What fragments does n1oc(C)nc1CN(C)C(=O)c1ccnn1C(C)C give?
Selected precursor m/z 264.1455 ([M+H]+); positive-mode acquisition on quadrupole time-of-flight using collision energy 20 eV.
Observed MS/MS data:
95.0249 84 (C4H3N2O+)
128.0826 13 (C5H10N3O+)
137.0714 6 (C7H9N2O+)
138.0672 100 (C6H8N3O+)
155.1180 7
180.0886 45 (C7H10N5O+)
222.0991 92 (C9H12N5O2+)
264.1463 9 (C12H18N5O2+)
